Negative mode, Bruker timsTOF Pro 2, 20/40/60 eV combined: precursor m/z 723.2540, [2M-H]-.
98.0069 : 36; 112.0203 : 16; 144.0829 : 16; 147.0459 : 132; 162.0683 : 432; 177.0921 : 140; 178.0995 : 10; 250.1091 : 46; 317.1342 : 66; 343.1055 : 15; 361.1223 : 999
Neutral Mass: 362.1300
Formula: C18H22N2O4S
Groups: carboxylic acid, methoxy, tertiary amine, benzene ring, thiazole
Smiles: COc1cc2c(cc1OC)C(CC(=O)O)N(Cc1cnc(C)s1)CC2
